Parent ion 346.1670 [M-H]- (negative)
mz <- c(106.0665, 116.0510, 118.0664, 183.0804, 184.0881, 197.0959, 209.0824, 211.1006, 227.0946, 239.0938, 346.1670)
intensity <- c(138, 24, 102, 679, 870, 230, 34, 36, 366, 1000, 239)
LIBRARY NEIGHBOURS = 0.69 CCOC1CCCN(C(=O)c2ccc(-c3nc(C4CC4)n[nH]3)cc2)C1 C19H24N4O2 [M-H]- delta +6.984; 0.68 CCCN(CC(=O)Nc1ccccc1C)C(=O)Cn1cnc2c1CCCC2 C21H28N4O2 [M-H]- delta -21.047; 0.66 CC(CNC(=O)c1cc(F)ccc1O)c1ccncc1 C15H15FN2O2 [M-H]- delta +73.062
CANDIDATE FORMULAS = C20H21N5O (-1.0 ppm), C10H27FN5O5P (+2.6 ppm), C14H23F2N5O3 (-7.5 ppm); 37 CHNOPSFCl formulas within 10 ppm
FORMULA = C20H21N5O
FRAGMENTS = 239.0938 C13H11N4O-; 227.0946 C12H11N4O-; 184.0881 C11H10N3-
SMILES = C1(c2ccc[nH]2)CCCN1C(=O)c1ccc(-c2nc(C3CC3)n[nH]2)cc1
INSTRUMENT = Bruker timsTOF Pro 2
COLLISION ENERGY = 40 eV
CCS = 197.9
